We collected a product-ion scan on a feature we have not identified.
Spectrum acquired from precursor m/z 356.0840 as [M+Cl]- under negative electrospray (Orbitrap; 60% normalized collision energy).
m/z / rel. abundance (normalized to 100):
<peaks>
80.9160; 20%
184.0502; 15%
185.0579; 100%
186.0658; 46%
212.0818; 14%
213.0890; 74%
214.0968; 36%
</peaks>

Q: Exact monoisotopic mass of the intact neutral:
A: 321.1147
Q: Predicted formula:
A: C15H19N3O3S
Q: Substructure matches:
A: aniline nitrogen; sulfonamide; benzene ring
Q: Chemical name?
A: N-[3-(6-ethoxypyridazin-3-yl)phenyl]propane-1-sulfonamide
Q: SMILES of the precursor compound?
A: CCCS(=O)(=O)Nc1cccc(-c2ccc(OCC)nn2)c1
